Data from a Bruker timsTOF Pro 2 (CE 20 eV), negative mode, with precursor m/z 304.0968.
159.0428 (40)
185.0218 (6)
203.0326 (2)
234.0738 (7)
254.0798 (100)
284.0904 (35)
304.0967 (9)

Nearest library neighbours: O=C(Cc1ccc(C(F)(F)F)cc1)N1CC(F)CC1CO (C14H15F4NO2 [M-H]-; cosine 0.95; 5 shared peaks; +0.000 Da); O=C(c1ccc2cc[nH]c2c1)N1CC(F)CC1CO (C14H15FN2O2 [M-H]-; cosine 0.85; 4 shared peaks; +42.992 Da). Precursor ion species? [M-H]-. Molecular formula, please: C14H15F4NO2. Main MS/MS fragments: 284.0904 C14H13F3NO2-; 254.0798 C13H11F3NO-; 234.0738 C13H10F2NO-; 185.0218 C9H4F3O-; 159.0428 C8H6F3-. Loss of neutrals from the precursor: FH (hydrogen fluoride) to 284.0904. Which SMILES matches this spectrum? O=C(Cc1cccc(C(F)(F)F)c1)N1CC(F)CC1CO.
